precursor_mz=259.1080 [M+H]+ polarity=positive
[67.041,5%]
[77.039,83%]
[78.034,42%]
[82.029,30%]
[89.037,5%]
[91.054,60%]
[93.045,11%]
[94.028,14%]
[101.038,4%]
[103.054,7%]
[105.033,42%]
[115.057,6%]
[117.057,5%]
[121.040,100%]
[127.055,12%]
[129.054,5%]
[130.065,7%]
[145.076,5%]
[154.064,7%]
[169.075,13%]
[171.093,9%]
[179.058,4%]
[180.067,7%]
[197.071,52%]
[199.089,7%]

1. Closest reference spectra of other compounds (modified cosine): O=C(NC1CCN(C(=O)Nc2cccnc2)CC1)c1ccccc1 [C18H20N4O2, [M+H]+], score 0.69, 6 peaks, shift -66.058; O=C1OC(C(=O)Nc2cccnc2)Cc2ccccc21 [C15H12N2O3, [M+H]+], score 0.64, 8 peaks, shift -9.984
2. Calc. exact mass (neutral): 258.1004
3. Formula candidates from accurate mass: C14H14N2O3 (+1.1 ppm), C11H18ClF3O (+3.5 ppm), C6H19ClN6OS (-8.7 ppm), C8H19ClN2O5 (+9.6 ppm); 25 CHNOPSFCl formulas within 10 ppm
4. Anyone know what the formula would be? C14H14N2O3
5. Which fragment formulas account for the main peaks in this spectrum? 197.071 C12H9N2O+, 121.040 C6H5N2O+, 105.033 C7H5O+, 94.028 C5H4NO+, 93.045 C5H5N2+, 91.054 C7H7+, 78.034 C5H4N+, 77.039 C6H5+
6. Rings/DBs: 9
7. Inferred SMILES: COC(C(=O)Nc1cnccc1O)c1ccccc1
8. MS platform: Bruker timsTOF Pro 2
9. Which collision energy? 60 eV
10. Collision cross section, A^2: 161.2
